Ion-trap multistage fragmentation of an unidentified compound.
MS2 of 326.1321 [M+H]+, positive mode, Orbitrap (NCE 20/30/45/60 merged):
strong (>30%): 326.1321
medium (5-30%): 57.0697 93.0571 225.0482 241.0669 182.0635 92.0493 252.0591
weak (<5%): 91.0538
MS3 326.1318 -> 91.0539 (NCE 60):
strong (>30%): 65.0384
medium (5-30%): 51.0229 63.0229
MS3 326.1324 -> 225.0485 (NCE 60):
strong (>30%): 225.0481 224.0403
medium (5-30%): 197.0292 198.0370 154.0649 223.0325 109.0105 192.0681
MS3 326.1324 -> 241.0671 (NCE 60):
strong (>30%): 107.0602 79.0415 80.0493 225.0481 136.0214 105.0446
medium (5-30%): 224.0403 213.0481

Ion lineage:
C18H20N3OS+ -(C5H11NO)-> C13H9N2S+
{"formula": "C18H19N3OS", "smiles": "CC(C)(C)C(=O)N(Cc1ccccn1)c1nc2ccccc2s1"}
